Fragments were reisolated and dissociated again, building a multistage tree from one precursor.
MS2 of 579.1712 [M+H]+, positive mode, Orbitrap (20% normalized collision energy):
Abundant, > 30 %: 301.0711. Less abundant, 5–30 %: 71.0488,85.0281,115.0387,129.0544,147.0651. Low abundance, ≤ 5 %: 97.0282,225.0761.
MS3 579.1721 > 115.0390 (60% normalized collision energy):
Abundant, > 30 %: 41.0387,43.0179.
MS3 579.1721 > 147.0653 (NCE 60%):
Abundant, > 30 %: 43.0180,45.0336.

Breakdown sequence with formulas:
C27H31O14+ -(C22H24O11)-> C5H7O3+
C27H31O14+ -(C21H20O10)-> C6H11O4+
Formula	C27H30O14
Smiles	COc1cc(O)c2c(=O)c(OC3OC(CO)C(O)C3OC3OC(C)C(O)C(O)C3O)c(-c3ccc(O)cc3)oc2c1
